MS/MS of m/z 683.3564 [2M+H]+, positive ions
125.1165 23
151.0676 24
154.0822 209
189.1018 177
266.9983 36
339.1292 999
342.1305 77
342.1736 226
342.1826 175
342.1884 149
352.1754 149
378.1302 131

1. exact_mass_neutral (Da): 341.1739
2. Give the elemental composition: C19H23N3O3
3. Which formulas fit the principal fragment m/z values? 342.1826 C19H24N3O3+, 189.1018 C11H13N2O+
4. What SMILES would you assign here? Cc1nc(-c2cccc(NC(=O)C3CCCCN(C)C3=O)c2)oc1C
5. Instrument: Bruker timsTOF Pro 2
6. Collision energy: 20/40/60 eV combined
7. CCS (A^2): 242.4
